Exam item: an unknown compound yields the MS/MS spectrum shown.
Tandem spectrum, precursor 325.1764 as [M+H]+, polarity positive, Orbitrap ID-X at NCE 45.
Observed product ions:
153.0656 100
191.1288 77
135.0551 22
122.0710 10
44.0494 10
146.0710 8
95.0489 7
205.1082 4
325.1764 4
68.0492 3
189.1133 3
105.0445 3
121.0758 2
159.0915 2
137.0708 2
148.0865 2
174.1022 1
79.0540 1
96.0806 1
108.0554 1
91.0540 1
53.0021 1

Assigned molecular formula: C17H20N6O
Annotation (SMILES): O=C(c1cc(C2CC2)[nH]n1)N1CC2CN(c3ncccn3)CC2C1
